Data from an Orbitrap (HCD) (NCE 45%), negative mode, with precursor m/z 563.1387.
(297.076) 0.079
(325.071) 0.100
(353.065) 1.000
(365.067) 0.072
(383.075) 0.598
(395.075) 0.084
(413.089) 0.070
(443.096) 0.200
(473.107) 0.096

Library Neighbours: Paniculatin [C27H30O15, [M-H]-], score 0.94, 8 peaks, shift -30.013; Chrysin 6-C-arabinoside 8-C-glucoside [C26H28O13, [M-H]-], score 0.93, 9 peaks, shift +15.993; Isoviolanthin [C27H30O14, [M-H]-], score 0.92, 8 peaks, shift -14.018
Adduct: [M-H]-
Candidate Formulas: C21H27F6N2O7P (-0.1 ppm), C31H22ClFN6O2 (-3.0 ppm), C26H28O14 (-3.4 ppm), C33H26Cl2N4O (-4.2 ppm); 380 CHNOPSFCl formulas within 5 ppm
Formula: C26H28O14
Class: Flavonoid glycosides
Np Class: Shikimates and Phenylpropanoids / Flavonoids
Name: isoschaftoside
Smiles: O=c1cc(-c2ccc(O)cc2)oc2c(C3OC(CO)C(O)C(O)C3O)c(O)c(C3OCC(O)C(O)C3O)c(O)c12
Reported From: Passiflora incarnata, Vicia faba, Vitex polygama, Trigonella foenum-graecum, among others
